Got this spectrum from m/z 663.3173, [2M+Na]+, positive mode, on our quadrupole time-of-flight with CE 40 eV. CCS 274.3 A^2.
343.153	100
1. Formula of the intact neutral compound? C19H20N4O
2. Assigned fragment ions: 343.153 C19H20N4NaO+
3. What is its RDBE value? 12
